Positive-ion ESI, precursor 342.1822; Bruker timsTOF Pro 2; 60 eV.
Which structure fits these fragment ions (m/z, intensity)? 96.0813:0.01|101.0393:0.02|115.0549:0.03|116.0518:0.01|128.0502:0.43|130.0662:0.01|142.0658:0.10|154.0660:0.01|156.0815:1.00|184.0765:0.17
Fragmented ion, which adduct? [M+H]+
Exact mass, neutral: 341.1739
Precursor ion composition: C19H24N3O3+
Assign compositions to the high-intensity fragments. 184.0765 C12H10NO+; 156.0815 C11H10N+; 142.0658 C10H8N+; 128.0502 C9H6N+
Which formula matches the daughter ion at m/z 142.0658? C10H8N+
Which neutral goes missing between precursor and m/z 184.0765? C7H14N2O2
Deduce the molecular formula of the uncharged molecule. C19H23N3O3
How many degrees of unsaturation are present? 10
Structure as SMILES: O=C(N)CC1(O)CCCN(C(=O)CCc2ccc3ccccc3n2)C1
